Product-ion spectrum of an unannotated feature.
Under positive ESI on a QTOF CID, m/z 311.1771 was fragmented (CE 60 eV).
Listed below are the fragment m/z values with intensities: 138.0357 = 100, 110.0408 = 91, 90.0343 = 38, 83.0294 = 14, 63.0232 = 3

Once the [M+H]+ adduct is accounted for, M = 311.1771 - 1.0073 = 310.1698 Da.
Accurate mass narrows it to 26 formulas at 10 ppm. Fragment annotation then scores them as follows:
C16H23FN2O3 +1.8 ppm, 100%
C13H24F2N2O4 -1.9 ppm, 78%
C16H26N2O2S -5.4 ppm, 94%
C9H20F2N8O2 +6.8 ppm, 84%
Fragment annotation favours C16H23FN2O3, with a +1.8 ppm error and RDBE of 6.
Annotated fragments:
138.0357 C7H5FNO+, loss of C9H19NO2
110.0408 C6H5FN+, loss of C10H19NO3
90.0343 C6H4N+, loss of C10H20FNO3
Candidate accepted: C(O)CN(CC)C(=O)c1ccc(NC(=O)CC(C)C)c(F)c1, C16H23FN2O3.
